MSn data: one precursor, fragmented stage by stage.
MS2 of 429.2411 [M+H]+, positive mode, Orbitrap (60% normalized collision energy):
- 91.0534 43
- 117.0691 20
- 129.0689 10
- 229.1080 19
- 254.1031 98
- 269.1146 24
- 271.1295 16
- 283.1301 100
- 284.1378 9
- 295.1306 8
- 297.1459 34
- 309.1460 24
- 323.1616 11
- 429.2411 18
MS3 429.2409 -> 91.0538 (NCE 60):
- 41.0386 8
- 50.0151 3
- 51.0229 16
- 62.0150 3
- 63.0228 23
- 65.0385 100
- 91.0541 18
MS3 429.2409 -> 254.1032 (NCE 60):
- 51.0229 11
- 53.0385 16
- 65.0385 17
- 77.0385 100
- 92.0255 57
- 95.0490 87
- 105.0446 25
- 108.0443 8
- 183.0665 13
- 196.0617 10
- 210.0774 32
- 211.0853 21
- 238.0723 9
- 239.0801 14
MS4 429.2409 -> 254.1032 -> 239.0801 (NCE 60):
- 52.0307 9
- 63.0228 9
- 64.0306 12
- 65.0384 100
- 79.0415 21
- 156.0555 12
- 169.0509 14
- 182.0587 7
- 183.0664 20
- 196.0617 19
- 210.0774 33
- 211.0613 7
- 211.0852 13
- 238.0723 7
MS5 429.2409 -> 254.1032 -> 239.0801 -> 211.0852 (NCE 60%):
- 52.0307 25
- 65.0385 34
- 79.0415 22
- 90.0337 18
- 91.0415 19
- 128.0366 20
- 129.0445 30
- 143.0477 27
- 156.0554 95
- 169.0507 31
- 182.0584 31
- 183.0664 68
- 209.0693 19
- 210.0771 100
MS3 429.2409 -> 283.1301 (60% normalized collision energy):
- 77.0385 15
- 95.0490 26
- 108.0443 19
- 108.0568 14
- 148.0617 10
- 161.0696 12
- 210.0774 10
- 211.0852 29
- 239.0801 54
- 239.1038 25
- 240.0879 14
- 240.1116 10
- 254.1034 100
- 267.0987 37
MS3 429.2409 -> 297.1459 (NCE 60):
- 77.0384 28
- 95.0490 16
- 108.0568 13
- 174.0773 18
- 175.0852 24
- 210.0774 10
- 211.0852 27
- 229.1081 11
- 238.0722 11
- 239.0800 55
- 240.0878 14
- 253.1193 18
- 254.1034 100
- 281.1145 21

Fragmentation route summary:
C25H29N6O+ -(C18H22N6O)-> C7H7+
C25H29N6O+ -(C12H17N)-> C13H12N5O+ -(CH3)-> C12H9N5O+ -(CO)-> C11H9N5+
C25H29N6O+ -(C11H14)-> C14H15N6O+
C25H29N6O+ -(C10H12)-> C15H17N6O+
Determine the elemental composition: C25H28N6O
Structure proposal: COc1ccc(Nc2nc(N3CCC(Cc4ccccc4)CC3)nc3c2cnn3C)cc1
What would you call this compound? 6-(4-benzylpiperidin-1-yl)-N-(4-methoxyphenyl)-1-methyl-1H-pyrazolo[3,4-d]pyrimidin-4-amine
